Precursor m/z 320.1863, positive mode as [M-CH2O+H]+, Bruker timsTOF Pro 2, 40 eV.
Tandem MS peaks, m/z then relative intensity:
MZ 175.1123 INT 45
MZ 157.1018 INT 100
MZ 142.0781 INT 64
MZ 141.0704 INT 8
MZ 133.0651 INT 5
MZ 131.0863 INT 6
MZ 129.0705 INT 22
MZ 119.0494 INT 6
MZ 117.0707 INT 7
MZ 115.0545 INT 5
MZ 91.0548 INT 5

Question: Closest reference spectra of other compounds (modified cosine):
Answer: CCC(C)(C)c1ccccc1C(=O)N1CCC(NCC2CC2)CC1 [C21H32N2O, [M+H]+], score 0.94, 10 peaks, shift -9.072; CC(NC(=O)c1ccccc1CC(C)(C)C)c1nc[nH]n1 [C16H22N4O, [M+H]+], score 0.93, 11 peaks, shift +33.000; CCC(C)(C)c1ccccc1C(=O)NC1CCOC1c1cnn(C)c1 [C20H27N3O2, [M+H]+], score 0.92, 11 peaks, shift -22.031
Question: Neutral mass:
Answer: 349.1903
Question: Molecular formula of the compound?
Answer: C20H23N5O
Question: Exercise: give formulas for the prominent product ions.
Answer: 157.1018 C12H13+; 142.0781 C11H10+; 129.0705 C10H9+
Question: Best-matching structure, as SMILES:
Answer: O=C(Cc1nc2ncccn2n1)N1CCC(CCc2ccccc2)CC1
